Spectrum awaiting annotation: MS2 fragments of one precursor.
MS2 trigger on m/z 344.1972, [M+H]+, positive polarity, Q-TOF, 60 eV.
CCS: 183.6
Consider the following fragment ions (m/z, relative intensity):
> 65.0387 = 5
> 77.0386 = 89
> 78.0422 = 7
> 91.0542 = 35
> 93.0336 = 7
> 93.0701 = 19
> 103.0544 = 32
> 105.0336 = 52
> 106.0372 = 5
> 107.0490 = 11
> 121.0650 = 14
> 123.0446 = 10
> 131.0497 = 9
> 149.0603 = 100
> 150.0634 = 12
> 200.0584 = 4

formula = C19H25N3O3
groups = amide, benzene ring, pyrazole
smiles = CCN(Cc1cccc2c1OCCO2)C(=O)c1cc(C(C)C)n(C)n1
